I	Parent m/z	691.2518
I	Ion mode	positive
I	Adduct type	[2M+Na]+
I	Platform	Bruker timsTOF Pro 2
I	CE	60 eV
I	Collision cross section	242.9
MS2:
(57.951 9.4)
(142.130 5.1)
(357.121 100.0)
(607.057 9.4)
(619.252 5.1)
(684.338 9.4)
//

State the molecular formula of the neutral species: C15H19ClN6O.
